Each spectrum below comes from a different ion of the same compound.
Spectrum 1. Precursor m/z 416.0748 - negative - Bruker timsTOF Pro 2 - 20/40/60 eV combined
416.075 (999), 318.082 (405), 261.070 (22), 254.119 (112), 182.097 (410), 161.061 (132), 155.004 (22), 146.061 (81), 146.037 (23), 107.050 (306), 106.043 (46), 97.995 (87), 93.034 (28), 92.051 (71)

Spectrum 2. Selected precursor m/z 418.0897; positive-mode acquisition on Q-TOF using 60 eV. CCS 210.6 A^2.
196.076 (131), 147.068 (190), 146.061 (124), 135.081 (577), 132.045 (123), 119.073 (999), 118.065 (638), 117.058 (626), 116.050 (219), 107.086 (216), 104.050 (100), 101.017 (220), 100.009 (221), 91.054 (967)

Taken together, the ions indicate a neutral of 417.0821 from 416.0748 as [M-H]-; 417.0824 from 418.0897 as [M+H]+.
formula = C19H19N3O4S2
fragments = from the [M+H]+ precursor, 135.081 C9H11O+; 119.073 C8H9N+; 118.065 C8H8N+; 117.058 C8H7N+; 91.054 C7H7+
smiles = Cc1cccc(OC(C)C(=O)Nc2ccc(S(=O)(=O)Nc3nccs3)cc2)c1
